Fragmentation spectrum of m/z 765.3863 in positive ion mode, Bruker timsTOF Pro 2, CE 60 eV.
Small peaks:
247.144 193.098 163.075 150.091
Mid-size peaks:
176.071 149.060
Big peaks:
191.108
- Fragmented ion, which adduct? [2M+H]+
- So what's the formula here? C22H26N2O4
- Which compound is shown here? N-[1-(2,3-dihydro-1,4-benzodioxin-6-yl)-2-methylpropyl]-7-hydroxy-1,2,3,4-tetrahydroisoquinoline-2-carboxamide
- Please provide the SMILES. C1Cc2ccc(O)cc2CN1C(=O)NC(c1ccc2c(c1)OCCO2)C(C)C
